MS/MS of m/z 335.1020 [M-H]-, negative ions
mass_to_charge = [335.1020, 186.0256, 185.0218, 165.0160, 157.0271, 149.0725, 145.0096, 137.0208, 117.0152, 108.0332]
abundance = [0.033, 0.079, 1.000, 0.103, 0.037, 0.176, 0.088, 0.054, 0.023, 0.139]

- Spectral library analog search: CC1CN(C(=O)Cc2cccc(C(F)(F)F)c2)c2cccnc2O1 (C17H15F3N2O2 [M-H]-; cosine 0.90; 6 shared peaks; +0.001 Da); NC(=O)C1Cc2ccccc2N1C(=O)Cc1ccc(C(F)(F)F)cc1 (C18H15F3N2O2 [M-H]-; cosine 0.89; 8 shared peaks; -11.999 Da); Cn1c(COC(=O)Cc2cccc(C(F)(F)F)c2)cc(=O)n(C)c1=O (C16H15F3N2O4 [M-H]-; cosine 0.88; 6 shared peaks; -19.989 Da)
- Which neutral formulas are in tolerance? C10H15F3N8S (+0.1 ppm), C17H15F3N2O2 (+2.1 ppm), C12H21F4O4P (-6.2 ppm), C14H24O5S2 (+8.2 ppm); 81 CHNOPSFCl formulas within 10 ppm
- Neutral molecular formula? C17H15F3N2O2
- Formula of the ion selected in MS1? C17H14F3N2O2-
- In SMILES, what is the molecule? CC1CN(C(=O)Cc2ccc(C(F)(F)F)cc2)c2cccnc2O1
- Instrument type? Bruker timsTOF Pro 2
- Collision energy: stepped 20/40/60 eV
- Collision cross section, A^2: 177.1
